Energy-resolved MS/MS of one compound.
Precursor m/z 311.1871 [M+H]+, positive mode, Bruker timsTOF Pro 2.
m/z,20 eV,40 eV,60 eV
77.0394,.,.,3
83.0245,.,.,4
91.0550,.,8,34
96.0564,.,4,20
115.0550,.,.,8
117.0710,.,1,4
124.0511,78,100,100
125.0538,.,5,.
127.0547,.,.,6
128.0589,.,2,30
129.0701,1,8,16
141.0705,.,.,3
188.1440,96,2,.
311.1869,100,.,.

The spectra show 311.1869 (C18H23N4O+) as the strongest signal at low energy, with 124.0511 (C5H6N3O+) taking its place at high energy.
FRAGMENTS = 188.1440 C13H18N+, 129.0701 C10H9+, 124.0511 C5H6N3O+, 96.0564 C4H6N3+, 91.0550 C7H7+
FORMULA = C18H22N4O
SMILES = Cn1nccc1NC(=O)N1CC(c2ccccc2)C2(CCC2)C1
